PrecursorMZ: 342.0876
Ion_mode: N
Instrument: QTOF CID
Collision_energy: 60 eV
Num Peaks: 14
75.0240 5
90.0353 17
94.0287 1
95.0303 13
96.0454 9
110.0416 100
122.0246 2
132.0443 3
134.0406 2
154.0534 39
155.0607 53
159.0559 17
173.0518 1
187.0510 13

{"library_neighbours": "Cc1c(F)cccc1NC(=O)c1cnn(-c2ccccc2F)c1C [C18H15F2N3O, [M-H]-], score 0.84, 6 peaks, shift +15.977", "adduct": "[M-H]-", "neutral_mass": "343.0968", "candidate_formulas": "C16H17F3NO2P (-0.1 ppm), C13H10FN9O2 (+2.1 ppm), C20H13N3O3 (-2.4 ppm), C17H14FN3O4 (-5.7 ppm), C12H18ClN7OS (-9.7 ppm); 86 CHNOPSFCl formulas within 10 ppm", "formula": "C17H14FN3O4", "fragments": "187.0510 C10H7N2O2-; 155.0607 C10H7N2-; 96.0454 C5H6NO-; 95.0303 C6H4F-; 75.0240 C6H3-", "smiles": "Cc1c(C(=O)NCc2ccc(C(=O)O)o2)cnn1-c1ccccc1F"}
